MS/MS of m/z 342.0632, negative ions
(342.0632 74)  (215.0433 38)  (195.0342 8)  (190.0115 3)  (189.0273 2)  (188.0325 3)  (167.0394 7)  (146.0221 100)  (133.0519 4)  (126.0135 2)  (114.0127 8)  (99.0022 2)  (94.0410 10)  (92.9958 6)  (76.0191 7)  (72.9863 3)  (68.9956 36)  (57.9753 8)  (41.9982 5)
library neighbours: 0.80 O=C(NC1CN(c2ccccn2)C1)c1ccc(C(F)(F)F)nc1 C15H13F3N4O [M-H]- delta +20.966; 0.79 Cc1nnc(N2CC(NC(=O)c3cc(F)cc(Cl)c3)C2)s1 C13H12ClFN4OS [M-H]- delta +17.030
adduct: [M-H]-
neutral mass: 343.0715
formula: C13H12F3N5OS
fragments: 215.0433 C9H6F3N2O-; 146.0221 C6H3F3N-; 68.9956 CF3-
smiles: Cc1nnc(N2CC(NC(=O)c3ccc(C(F)(F)F)nc3)C2)s1
instrument: Orbitrap ID-X, MSn scans merged into one pseudo-MS2
collision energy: merged NCE 20/30/40/60
